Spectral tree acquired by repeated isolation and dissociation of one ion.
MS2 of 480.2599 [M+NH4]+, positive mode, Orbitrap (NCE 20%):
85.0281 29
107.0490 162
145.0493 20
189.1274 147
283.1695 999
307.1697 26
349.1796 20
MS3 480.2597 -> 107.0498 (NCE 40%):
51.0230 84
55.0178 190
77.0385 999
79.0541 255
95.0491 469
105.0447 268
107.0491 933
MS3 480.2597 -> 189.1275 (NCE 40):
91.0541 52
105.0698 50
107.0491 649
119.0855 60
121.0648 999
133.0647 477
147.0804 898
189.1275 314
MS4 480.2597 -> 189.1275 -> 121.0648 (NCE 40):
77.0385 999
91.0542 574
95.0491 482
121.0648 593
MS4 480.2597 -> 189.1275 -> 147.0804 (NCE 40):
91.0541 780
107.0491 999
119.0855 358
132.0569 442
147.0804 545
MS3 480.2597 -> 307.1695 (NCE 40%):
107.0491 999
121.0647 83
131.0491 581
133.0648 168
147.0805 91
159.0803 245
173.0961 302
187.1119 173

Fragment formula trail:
C25H38NO8+ -(C18H31NO7)-> C7H7O+
C25H38NO8+ -(C12H21NO7)-> C13H17O+ -(C5H8)-> C8H9O+
C25H38NO8+ -(C12H21NO7)-> C13H17O+ -(C3H6)-> C10H11O+
C25H38NO8+ -(C4H15NO6)-> C21H23O2+
Question: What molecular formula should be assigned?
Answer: C25H34O8
Question: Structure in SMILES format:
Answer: C(Cc1ccc(O)cc1)C(CCCCc1ccc(O)cc1)OC1OC(CO)C(O)C(O)C1O
Question: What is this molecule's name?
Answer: (2r,3r,4s,5s,6r)-2-[1,7-bis(4-hydroxyphenyl)heptan-3-yloxy]-6-(hydroxymethyl)oxane-3,4,5-triol
